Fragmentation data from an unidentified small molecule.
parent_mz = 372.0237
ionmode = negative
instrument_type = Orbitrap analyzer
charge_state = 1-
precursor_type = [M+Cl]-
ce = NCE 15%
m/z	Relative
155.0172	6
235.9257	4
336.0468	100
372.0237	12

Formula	C16H16ClNO3S
Name	N-(4-chlorophenyl)-3-[(4-methylphenyl)sulfonyl]propanamide
Smiles	Cc1ccc(S(=O)(=O)CCC(=O)Nc2ccc(Cl)cc2)cc1
